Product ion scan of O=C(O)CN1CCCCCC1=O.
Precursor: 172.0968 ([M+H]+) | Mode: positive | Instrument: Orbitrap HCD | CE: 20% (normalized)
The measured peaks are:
{"mz": [98.0964, 126.0912, 154.0861, 172.0968],
 "h": [0.28, 1.00, 0.15, 0.11]}
